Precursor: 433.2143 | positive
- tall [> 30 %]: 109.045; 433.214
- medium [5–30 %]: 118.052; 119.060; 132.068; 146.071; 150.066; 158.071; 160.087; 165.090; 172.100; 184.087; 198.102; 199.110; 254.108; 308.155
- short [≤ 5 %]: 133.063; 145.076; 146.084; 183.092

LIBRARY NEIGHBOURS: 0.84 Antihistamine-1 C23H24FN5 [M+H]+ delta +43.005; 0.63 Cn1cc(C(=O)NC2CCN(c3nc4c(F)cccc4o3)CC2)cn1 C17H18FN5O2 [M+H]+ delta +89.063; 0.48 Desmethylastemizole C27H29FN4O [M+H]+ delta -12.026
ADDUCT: [M+H]+
NEUTRAL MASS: 432.2074
FORMULA: C24H25FN6O
FRAGMENTS: 308.155 C19H19FN3+, 254.108 C15H13FN3+, 198.102 C12H12N3+, 158.071 C9H8N3+, 109.045 C7H6F+
DIAGNOSTIC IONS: 109.045 = fluorobenzyl
GROUPS: benzene ring, piperidine, imidazole, pyrimidine, aryl fluoride
SMILES: CN(c1nccc(=O)[nH]1)C1CCN(c2nc3ccccc3n2Cc2ccc(F)cc2)CC1
NAME: Mizolastine
INSTRUMENT: Orbitrap ID-X
COLLISION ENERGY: stepped or merged NCE 15/20/45/60
